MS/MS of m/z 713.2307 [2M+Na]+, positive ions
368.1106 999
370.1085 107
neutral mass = 345.1210
formula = C16H21F2NO3S
instrument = Bruker timsTOF Pro 2
collision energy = 40 eV
ccs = 253.1
